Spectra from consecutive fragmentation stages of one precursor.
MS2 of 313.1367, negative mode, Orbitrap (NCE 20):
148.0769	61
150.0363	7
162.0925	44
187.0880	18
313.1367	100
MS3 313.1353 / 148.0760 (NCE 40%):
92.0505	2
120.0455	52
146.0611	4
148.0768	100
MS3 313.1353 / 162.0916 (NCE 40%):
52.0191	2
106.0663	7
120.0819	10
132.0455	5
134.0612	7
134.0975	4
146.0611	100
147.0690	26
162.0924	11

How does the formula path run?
C18H18FN2O2-, minus C9H8FNO gives C9H10NO-
C18H18FN2O2-, minus C8H6FNO gives C10H12NO-
Adduct: [M-H]-. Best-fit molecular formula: C18H19FN2O2. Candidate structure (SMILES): c1cccc(CNC(=O)COc2ccnc3c2CCCC3)c1F.
